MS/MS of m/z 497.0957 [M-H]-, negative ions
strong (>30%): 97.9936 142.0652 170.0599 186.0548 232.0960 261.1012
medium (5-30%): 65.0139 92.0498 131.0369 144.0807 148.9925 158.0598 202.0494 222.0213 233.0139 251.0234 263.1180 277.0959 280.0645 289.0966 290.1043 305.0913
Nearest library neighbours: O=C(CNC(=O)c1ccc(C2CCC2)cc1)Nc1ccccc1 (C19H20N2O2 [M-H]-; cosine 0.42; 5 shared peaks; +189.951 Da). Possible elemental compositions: C23H22N4O5S2 (-0.4 ppm), C29H20F2N2S2 (-1.2 ppm), C17H24F2N4O7S2 (-5.0 ppm); 264 CHNOPSFCl formulas within 5 ppm. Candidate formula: C23H22N4O5S2. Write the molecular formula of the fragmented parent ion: C23H21N4O5S2-. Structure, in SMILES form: CCOC(=O)C1(C)C=C(Nc2ccc(S(=O)(=O)Nc3nccs3)cc2)C(=O)N1c1ccccc1. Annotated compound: ethyl 2-methyl-5-oxo-1-phenyl-4-[4-(1,3-thiazol-2-ylsulfamoyl)anilino]pyrrole-2-carboxylate. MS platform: Orbitrap ID-X. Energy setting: NCE 60.
